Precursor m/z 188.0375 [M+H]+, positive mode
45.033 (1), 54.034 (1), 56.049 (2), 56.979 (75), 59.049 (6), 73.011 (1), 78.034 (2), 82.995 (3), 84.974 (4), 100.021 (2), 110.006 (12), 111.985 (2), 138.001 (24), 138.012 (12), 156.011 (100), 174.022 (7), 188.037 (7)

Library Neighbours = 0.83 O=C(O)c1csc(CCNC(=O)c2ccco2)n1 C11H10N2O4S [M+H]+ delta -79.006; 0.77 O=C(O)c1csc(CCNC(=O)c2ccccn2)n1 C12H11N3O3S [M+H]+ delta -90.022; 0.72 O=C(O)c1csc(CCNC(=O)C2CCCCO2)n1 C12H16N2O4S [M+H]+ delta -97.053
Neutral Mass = 187.0303
Candidate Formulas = C7H9NO3S (-0.5 ppm), C5H11F2NS2 (+0.7 ppm), C5H3F2N5O (-1.8 ppm), C8H2FN5 (+4.3 ppm)
Formula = C7H9NO3S
Fragments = 156.011 C6H6NO2S+, 138.001 C6H4NOS+, 110.006 C5H4NS+
Smiles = COC(C)c1nc(C(=O)O)cs1
Name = 2-(1-methoxyethyl)-1,3-thiazole-4-carboxylic acid
Instrument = Orbitrap ID-X, MSn scans merged into one pseudo-MS2
Collision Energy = stepped or merged NCE 15/20/40/60
